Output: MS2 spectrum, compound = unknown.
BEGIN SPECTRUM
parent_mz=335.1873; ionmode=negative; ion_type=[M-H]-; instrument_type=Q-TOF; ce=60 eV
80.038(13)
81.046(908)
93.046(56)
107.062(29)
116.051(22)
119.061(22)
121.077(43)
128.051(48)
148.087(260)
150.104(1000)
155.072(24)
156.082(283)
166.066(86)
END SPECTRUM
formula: C20H24N4O
smiles: O=C(CCCc1c[nH]c2ccccc12)N1CCCC(c2ccn[nH]2)C1
